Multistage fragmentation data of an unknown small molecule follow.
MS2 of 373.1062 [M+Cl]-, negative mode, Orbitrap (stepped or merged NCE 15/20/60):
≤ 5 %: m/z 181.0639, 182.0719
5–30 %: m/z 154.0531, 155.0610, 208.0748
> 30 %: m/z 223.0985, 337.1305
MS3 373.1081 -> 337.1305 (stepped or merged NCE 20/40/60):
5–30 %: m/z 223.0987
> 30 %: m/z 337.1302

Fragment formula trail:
C18H18ClN4O3- -(ClH)-> C18H17N4O3-
{"formula": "C18H18N4O3", "smiles": "Cc1nn(-c2ccccc2)c2ncc(NC(=O)C3(O)CCOC3)cc12"}
